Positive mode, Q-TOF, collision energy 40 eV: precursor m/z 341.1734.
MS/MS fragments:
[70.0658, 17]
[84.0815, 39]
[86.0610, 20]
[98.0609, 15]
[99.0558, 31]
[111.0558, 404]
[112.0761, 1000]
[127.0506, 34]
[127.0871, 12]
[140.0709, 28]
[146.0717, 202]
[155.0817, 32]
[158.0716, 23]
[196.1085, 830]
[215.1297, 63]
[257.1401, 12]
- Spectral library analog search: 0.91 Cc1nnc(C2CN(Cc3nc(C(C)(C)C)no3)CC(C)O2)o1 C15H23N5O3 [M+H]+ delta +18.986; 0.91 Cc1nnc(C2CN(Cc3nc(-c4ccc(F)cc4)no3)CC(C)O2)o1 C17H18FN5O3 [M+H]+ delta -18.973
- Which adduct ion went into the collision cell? [M+H]+
- Neutral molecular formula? C17H20N6O2
- Interpreted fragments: 196.1085 C9H14N3O2+; 112.0761 C6H10NO+; 111.0558 C5H7N2O+
- Which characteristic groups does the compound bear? tertiary amine, benzene ring, morpholine
- Any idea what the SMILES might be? Cc1nnc(C2CN(Cc3nncn3-c3ccccc3)CC(C)O2)o1
